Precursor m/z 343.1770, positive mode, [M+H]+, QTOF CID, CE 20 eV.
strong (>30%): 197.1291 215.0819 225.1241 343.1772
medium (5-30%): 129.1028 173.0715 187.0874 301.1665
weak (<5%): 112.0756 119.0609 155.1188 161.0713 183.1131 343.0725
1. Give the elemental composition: C18H22N4O3
2. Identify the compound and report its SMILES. N1(C(C)=O)CCN(C(=O)CCCc2nc(-c3ccccc3)no2)CC1
